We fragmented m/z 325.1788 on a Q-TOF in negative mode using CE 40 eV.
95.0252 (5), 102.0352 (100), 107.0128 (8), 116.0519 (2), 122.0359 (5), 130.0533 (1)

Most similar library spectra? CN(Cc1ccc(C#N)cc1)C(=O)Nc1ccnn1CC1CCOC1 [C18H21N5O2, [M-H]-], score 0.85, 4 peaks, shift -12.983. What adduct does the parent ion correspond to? [M-H]-. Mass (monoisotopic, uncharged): 326.1855. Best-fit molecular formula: C17H22N6O. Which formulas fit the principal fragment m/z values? 107.0128 C4HN3O-, 102.0352 C7H4N-, 95.0252 C4H3N2O-. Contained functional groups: tertiary amine, nitrile, urea, benzene ring, pyrazole. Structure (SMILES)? CN(C)CCN(Cc1ccc(C#N)cc1)C(=O)Nc1cnn(C)c1. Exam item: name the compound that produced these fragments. 1-[(4-cyanophenyl)methyl]-1-[2-(dimethylamino)ethyl]-3-(1-methyl-1H-pyrazol-4-yl)urea.
